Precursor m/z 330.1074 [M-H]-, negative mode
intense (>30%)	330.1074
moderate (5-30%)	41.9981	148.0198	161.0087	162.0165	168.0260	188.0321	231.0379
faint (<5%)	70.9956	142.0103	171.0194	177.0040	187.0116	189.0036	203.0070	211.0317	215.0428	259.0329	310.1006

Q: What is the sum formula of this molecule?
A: C14H16F3N3O3
Q: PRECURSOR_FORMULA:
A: C14H15F3N3O3-
Q: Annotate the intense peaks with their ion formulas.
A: 41.9981 CNO-
Q: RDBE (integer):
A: 7
Q: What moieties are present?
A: amide; pyridine; pyrrolidine; trifluoromethyl
Q: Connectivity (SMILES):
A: CC(NC(=O)c1c[nH]c(=O)c(C(F)(F)F)c1)C(=O)N1CCCC1
Q: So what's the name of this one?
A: 6-oxo-N-[(2S)-1-oxo-1-(pyrrolidin-1-yl)propan-2-yl]-5-(trifluoromethyl)-1,6-dihydropyridine-3-carboxamide
Q: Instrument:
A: Orbitrap ID-X
Q: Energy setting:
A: stepped or merged NCE 20/45/60
